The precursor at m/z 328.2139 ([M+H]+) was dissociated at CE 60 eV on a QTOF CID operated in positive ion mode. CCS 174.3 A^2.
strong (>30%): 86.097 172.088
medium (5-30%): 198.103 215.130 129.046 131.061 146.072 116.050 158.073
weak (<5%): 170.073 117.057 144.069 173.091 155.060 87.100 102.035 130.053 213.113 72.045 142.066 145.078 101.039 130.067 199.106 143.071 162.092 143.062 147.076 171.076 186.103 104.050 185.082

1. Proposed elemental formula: C18H25N5O
2. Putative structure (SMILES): CC(C)N(C)CC(=O)N1CCN(c2nncc3ccccc23)CC1
